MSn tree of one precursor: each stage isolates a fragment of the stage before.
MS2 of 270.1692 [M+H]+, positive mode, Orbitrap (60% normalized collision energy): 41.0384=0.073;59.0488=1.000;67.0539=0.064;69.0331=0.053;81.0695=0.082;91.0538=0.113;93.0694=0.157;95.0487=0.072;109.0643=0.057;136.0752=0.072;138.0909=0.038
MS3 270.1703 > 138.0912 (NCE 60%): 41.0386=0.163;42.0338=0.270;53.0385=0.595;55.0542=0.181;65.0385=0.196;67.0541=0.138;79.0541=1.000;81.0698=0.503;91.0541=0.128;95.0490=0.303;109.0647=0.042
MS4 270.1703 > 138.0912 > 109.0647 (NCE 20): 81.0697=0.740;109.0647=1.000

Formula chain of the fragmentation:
C14H24NO4+ -(C6H12O3)-> C8H12NO+ -(CH3N)-> C7H9O+
formula: C14H23NO4
smiles: CCOC(CC)C(=O)N1CCC2(CC1)CC2C(=O)O
